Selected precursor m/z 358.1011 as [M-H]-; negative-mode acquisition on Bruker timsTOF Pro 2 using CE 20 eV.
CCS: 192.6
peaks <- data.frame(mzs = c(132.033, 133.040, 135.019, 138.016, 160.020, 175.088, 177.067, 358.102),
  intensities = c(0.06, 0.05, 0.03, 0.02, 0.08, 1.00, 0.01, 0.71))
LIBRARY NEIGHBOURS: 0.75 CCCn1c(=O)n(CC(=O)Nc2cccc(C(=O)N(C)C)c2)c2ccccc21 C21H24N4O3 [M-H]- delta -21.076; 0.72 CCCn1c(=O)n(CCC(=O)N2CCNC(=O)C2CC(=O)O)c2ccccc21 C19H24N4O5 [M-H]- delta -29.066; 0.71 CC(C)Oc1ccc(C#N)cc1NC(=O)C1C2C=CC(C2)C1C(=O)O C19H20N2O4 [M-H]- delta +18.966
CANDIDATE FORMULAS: C18H15F2N3O3 (+0.6 ppm), C11H22ClN3O8 (-3.2 ppm), C11H12F3N9O2 (+4.9 ppm), C12H26ClN3O3S2 (-5.7 ppm), C11H20F2N3O6P (+7.2 ppm); 92 CHNOPSFCl formulas within 10 ppm
FORMULA: C18H15F2N3O3
PRECURSOR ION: C18H14F2N3O3-
GROUPS: amide, benzene ring, pyridine, aryl fluoride
SMILES: CC(C)Oc1ccc(NC(=O)c2cc(-c3c(F)cccc3F)no2)cn1
